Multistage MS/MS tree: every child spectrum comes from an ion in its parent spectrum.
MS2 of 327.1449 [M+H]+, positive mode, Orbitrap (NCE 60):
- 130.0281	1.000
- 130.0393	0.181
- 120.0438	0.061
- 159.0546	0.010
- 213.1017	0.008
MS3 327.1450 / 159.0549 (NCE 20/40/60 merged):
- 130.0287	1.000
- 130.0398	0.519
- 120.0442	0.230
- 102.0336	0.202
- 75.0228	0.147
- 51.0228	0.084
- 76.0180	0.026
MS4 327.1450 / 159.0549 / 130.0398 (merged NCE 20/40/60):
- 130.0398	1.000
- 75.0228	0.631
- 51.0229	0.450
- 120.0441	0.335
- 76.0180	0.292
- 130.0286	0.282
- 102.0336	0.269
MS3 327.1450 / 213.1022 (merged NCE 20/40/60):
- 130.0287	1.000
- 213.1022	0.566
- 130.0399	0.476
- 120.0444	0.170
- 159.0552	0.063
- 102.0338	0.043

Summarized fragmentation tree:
C17H19N4O3+, minus C8H12N2O2 gives C9H7N2O+
C17H19N4O3+, minus C4H6N2O2 gives C13H13N2O+
{"formula": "C17H18N4O3", "name": "4-{3-[(3-METHYL-1,2,4-OXADIAZOL-5-YL)METHOXY]PIPERIDINE-1-CARBONYL}BENZONITRILE", "smiles": "o1nc(C)nc1COC1CCCN(C(=O)c2ccc(C#N)cc2)C1"}
